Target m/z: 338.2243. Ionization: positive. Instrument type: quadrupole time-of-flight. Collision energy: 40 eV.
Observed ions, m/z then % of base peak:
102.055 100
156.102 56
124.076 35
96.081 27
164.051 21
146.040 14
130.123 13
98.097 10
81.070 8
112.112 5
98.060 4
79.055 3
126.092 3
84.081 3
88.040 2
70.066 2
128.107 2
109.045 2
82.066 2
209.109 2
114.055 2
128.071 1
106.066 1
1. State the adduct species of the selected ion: [M+H]+
2. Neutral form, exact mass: 337.2166
3. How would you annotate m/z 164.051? C9H7FNO+
4. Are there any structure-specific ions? 84.081 = tetrahydropyridinium (piperidine type)
5. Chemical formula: C18H28FN3O2
6. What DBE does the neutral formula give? 6
7. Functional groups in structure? methoxy, tertiary amine, urea, benzene ring, piperidine, aryl fluoride
8. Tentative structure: COCC1CCCN(C(=O)NCC(c2ccc(F)cc2)N(C)C)C1
